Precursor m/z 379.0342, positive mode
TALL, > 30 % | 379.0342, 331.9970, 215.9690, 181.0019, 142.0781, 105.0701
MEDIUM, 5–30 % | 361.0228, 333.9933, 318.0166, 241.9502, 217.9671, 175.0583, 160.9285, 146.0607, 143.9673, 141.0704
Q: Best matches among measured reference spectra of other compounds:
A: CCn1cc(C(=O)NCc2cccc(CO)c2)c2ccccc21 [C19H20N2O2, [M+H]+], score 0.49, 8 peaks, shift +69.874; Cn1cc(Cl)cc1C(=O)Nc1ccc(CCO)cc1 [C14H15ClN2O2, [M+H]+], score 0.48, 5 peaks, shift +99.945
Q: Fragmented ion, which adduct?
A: [M+H]+
Q: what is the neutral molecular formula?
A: C17H15ClN2O2S2
Q: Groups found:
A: amide, alcohol, benzene ring, thiophene, thiazole, aryl chloride
Q: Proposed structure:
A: Cc1nc(-c2ccc(Cl)s2)sc1C(=O)NCc1cccc(CO)c1
Q: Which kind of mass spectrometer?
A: Bruker timsTOF Pro 2
Q: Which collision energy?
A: stepped 20/40/60 eV
Q: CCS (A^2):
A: 191.6
